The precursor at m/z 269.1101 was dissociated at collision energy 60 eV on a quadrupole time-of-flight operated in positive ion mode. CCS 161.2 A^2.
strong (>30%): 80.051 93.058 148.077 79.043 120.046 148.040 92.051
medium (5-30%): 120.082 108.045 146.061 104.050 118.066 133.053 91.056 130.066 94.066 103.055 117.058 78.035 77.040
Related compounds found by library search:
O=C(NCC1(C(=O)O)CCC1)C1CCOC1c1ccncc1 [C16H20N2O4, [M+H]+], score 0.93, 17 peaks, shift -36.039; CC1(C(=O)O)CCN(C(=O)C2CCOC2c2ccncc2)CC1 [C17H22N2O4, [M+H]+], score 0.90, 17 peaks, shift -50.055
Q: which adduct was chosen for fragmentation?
[M+H]+
Possible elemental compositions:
C13H14F2N2O2 (+1.8 ppm), C12H19ClF2O2 (-5.0 ppm), C8H17FN4O3S (+8.5 ppm); 20 CHNOPSFCl formulas within 10 ppm
Determine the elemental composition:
C13H14F2N2O2
Propose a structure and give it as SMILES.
O=C(C1CCOC1c1ccncc1)N1CC(F)(F)C1
Which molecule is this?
rac-4-[(2R,3R)-3-(3,3-difluoroazetidine-1-carbonyl)oxolan-2-yl]pyridine
